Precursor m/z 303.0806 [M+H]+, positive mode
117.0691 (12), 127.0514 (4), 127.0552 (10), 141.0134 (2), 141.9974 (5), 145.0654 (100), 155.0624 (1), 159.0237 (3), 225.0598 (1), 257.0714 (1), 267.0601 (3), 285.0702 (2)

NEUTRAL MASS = 302.0725
FORMULA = C15H14N2O3S
SMILES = O=C(O)c1csc(CNC(=O)C2CC2c2ccccc2)n1
INSTRUMENT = Bruker timsTOF Pro 2
COLLISION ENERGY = 20 eV
CCS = 173.6
